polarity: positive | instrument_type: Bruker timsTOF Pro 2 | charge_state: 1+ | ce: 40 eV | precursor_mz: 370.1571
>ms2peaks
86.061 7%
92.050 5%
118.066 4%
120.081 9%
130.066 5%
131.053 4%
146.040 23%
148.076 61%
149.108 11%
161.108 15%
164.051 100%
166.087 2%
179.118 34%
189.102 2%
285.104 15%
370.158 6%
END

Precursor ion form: [M+H]+. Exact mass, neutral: 369.1489. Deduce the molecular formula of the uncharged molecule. C20H20FN3O3. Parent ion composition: C20H21FN3O3+. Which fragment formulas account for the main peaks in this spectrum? 285.104 C16H14FN2O2+; 179.118 C10H15N2O+; 164.051 C9H7FNO+; 148.076 C9H10NO+; 146.040 C9H5FN+. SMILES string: CN(C(=O)C1CC(=O)Nc2cc(F)ccc21)C1CCOC1c1cccnc1.
